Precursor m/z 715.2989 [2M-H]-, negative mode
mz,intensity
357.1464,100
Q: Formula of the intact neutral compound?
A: C19H22N2O5
Q: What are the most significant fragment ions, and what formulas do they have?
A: 357.1464 C19H21N2O5-
Q: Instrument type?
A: Bruker timsTOF Pro 2
Q: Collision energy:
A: 20 eV
Q: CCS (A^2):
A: 252.3
